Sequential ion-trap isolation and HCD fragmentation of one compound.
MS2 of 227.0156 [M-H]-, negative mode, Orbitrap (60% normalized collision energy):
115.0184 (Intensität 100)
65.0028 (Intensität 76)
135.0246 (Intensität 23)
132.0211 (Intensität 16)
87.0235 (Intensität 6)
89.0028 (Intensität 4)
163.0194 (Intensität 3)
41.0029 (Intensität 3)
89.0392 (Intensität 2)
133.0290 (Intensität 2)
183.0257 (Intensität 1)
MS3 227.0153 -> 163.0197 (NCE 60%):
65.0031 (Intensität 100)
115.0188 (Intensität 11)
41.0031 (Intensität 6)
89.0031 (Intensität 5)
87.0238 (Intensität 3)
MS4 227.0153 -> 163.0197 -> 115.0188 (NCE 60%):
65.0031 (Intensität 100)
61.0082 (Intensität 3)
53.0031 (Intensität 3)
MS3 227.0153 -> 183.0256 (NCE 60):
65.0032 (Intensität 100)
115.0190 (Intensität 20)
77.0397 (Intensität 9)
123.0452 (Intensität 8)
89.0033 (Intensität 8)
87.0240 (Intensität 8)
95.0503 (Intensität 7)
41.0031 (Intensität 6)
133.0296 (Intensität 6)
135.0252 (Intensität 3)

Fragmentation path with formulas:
C10H5F2O4- -(CHFO2)-> C9H4FO2- -(CHFO)-> C8H3O-
C10H5F2O4- -(CO2)-> C9H5F2O2-
Q: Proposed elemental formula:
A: C10H6F2O4
Q: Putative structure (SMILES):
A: C(F)(F)Oc1ccc2cc(C(=O)O)oc2c1
